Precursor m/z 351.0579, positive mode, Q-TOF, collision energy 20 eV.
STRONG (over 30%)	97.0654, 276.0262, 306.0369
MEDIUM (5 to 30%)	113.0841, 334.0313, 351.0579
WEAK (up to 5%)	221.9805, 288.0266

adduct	[M+H]+
neutral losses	CH3NO (formamide (or NH3 + CO)) to 306.0369
formula	C13H16ClFN2O4S
groups	amide, sulfonamide, benzene ring, aryl fluoride, aryl chloride
smiles	NC(=O)C1(CNS(=O)(=O)c2cc(Cl)ccc2F)CCOCC1
name	4-[(5-chloro-2-fluorobenzenesulfonamido)methyl]oxane-4-carboxamide
